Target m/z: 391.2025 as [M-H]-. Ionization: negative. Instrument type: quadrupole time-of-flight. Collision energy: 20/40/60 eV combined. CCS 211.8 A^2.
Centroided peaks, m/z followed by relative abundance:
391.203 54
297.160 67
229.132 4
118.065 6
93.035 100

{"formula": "C24H28N2O3", "precursor_ion": "C24H27N2O3-", "fragments": "297.160 C18H21N2O2-; 118.065 C8H8N-; 93.035 C6H5O-", "smiles": "O=C(NCc1ccc(COc2ccccc2)cc1)C1CCN(C(=O)C2CC2)CC1", "name": "1-cyclopropanecarbonyl-N-{[4-(phenoxymethyl)phenyl]methyl}piperidine-4-carboxamide"}
